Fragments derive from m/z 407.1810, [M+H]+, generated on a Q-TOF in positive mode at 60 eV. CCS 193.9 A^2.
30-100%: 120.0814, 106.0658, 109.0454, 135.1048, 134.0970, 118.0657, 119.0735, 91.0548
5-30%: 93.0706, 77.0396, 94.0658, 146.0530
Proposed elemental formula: C21H27FN2O3S. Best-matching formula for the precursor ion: C21H28FN2O3S+. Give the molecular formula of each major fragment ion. 146.0530 C10H7F+, 119.0735 C8H9N+, 109.0454 C7H6F+, 91.0548 C7H7+. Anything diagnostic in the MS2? 109.0454 = fluorobenzyl; 91.0548 = benzyl/tropylium. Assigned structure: Cc1ccc(S(=O)(=O)N2CCC(CO)(Cc3ccc(F)cc3)C2)cc1N(C)C.
